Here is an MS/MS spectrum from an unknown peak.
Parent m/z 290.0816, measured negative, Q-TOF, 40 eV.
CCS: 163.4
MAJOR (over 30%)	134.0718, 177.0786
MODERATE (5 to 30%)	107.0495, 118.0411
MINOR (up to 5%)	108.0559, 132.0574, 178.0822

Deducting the [M-H]- adduct from the precursor gives 290.0816 + 1.0073 = 291.0889 Da.
Neutral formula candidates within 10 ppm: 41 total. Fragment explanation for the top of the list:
C10H17N3O5S -0.1 ppm, 100%
C13H14ClN5O +0.6 ppm, 99%
C8H11F2N7O3 -0.9 ppm, 100%
Although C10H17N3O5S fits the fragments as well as C13H14ClN5O does, the formula is C13H14ClN5O (+0.6 ppm, RDBE 9).
Diagnostic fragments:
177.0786 C8H9N4O-, loss of C5H4ClN
134.0718 C7H8N3-, loss of C6H5ClN2O
118.0411 C6H4N3-, loss of C7H9ClN2O
Fragment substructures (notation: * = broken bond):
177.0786 *C(=O)N1CCCCC1c1nc[nH]n1
134.0718 *CCCCC(*)c1nc[nH]n1
Best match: O=C(c1ccncc1Cl)N1CCCCC1c1nc[nH]n1 [C13H14ClN5O]
